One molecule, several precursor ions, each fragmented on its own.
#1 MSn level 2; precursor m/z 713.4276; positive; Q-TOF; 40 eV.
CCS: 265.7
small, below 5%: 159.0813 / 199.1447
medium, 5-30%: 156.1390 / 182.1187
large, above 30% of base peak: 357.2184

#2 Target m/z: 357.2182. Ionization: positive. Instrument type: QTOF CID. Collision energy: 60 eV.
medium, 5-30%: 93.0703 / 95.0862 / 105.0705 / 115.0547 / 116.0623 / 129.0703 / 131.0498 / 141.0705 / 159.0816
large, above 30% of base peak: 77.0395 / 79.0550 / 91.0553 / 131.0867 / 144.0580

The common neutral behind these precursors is 356.2102 from 713.4276 as [2M+H]+; 356.2109 from 357.2182 as [M+H]+.
{"formula": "C21H28N2O3", "fragments": "from the [M+H]+ precursor, 144.0580 C10H8O+; 131.0867 C10H11+; 91.0553 C7H7+; 79.0550 C6H7+; 77.0395 C6H5+", "smiles": "COCC1(C2CCC2)CN(C(=O)NCCc2c(C)oc3ccccc23)C1"}
